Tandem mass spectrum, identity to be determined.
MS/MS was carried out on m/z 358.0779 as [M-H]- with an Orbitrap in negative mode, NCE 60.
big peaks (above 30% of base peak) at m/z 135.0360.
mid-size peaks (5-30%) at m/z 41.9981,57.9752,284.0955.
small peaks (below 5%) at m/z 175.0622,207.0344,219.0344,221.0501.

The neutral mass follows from [M-H]- as 358.0779 + 1.0073 = 359.0852 Da.
Taking C16H14FN5O2S from the 53 candidates at 5 ppm (-0.1 ppm error, RDBE 12).
Key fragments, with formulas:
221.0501 C9H9N4OS-, loss of C7H4FNO
207.0344 C8H7N4OS-, loss of C8H6FNO
57.9752 CNS-, loss of C15H13FN4O2
41.9981 CNO-, loss of C15H13FN4OS; cyanate
Identity: 2-[(6,7-dimethyl-4-oxo-3,4-dihydropteridin-2-yl)sulfanyl]-N-(4-fluorophenyl)acetamide, C16H14FN5O2S, structure Cc1nc2nc(SCC(=O)Nc3ccc(F)cc3)[nH]c(=O)c2nc1C.
